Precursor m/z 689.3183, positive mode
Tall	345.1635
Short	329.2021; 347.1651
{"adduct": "[2M+H]+", "neutral_mass": "344.1558", "formula": "C19H24N2O2S", "instrument": "Bruker timsTOF Pro 2", "collision_energy": "20 eV", "ccs": "258.8"}
